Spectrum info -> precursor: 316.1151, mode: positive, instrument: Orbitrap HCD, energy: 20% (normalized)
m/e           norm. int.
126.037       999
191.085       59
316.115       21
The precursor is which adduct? [M+H]+. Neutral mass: 315.1075. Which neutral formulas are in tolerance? C13H21N3O2S2 (+1.0 ppm), C8H13F4N7O2 (+3.6 ppm), C8H22ClN7S2 (+3.7 ppm); 27 CHNOPSFCl formulas within 5 ppm. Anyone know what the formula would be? C13H21N3O2S2. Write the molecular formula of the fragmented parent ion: C13H22N3O2S2+. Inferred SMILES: Cc1nc(C)c(CN2CCN(S(=O)(=O)C3CC3)CC2)s1.
